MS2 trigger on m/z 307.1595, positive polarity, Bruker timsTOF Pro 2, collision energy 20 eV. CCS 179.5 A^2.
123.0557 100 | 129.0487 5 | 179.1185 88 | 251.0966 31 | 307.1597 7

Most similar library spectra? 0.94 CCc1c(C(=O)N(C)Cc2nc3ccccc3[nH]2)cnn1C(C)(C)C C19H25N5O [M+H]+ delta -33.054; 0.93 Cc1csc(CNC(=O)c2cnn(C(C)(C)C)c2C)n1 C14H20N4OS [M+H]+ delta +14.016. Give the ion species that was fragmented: [M+H]+. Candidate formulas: C15H22N4OS (+2.6 ppm), C14H24ClFN2O2 (+3.9 ppm), C9H22ClF3N6 (-7.9 ppm), C16H23N2O2P (+8.2 ppm), C15H19FN4O2 (+9.9 ppm); 27 CHNOPSFCl formulas within 10 ppm. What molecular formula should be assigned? C15H22N4OS. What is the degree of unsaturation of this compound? 7. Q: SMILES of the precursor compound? Cc1csc(CNC(=O)c2c(C)nn(C(C)(C)C)c2C)n1. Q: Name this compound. 1-tert-butyl-3,5-dimethyl-N-[(4-methyl-1,3-thiazol-2-yl)methyl]-1H-pyrazole-4-carboxamide.
